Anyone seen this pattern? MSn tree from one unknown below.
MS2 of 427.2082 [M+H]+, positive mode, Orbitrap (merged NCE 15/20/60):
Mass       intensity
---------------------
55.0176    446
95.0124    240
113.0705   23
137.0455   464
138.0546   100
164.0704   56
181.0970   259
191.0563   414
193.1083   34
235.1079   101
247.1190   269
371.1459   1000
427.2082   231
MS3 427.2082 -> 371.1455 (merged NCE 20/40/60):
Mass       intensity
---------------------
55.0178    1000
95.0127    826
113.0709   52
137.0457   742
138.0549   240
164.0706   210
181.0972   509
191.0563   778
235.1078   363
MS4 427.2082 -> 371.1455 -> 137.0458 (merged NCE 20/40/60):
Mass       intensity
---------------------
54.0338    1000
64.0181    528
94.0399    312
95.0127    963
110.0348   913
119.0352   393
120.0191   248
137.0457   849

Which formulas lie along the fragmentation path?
C21H27N6O4+ -(C4H8)-> C17H19N6O4+ -(C12H14N2O3)-> C5H5N4O+
formula: C21H26N6O4
smiles: CC(C)(C)n1ncc2c(=O)n(CCC(=O)N3CCN(C(=O)c4ccco4)CC3)cnc21
